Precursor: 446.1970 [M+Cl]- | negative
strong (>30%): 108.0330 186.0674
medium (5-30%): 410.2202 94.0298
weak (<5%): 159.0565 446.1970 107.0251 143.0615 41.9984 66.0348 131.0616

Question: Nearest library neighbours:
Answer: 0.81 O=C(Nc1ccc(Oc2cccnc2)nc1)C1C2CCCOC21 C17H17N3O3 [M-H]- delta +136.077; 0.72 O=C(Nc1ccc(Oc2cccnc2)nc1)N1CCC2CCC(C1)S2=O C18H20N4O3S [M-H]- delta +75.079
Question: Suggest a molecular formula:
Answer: C22H29N5O3
Question: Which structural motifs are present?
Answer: amide; urea; pyridine; piperidine
Question: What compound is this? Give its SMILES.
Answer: CCC(CC)C(=O)N1CCC(NC(=O)Nc2ccc(Oc3cccnc3)nc2)CC1
Question: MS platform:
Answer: Orbitrap ID-X, MSn scans merged into one pseudo-MS2
Question: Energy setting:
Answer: stepped or merged NCE 20/30/40/60
